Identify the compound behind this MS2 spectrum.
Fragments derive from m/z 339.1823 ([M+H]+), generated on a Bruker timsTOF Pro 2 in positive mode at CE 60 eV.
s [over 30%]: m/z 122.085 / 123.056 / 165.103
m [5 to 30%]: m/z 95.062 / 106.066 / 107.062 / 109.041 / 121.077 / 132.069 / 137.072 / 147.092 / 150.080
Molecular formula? C19H22N4O2
Suggested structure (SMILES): Cn1cc(C(=O)NCc2ncc(-c3ccccc3)o2)c(C(C)(C)C)n1
Identify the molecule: 3-tert-butyl-1-methyl-N-[(5-phenyl-1,3-oxazol-2-yl)methyl]-1H-pyrazole-4-carboxamide
